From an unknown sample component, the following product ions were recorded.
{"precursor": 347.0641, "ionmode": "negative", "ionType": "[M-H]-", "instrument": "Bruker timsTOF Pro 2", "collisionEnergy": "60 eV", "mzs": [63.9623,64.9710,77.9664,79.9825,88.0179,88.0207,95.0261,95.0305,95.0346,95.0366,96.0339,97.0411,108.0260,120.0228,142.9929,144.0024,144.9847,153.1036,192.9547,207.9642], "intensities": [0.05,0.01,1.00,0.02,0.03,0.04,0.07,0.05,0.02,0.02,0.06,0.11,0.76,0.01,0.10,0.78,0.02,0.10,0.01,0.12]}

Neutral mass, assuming [M-H]-: 347.0641 + 1.0073 = 348.0714 Da.
Taking C14H18ClFN2O3S from the 117 candidates at 10 ppm (+0.9 ppm error, RDBE 6).
Assigned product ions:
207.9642 C6H4ClFNO2S-, loss of C8H13NO
153.1036 C8H13N2O-, loss of C6H4ClFO2S
97.0411 C4H5N2O-, loss of C10H12ClFO2S
95.0305 C6H4F-, loss of C8H13ClN2O3S
77.9664 NO2S-, loss of C14H17ClFNO
63.9623 O2S-, loss of C14H17ClFN2O
Which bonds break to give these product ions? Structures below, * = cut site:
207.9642 *NS(=O)(=O)c1cc(F)ccc1Cl
153.1036 *NC1CC(=O)N(C(C)(C)C)C1
97.0411 *NC1CC(=O)N(*)C1
95.0305 *c1ccc(F)cc1*
All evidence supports C14H18ClFN2O3S with the connectivity c1(S(=O)(=O)NC2CC(=O)N(C(C)(C)C)C2)cc(F)ccc1Cl.
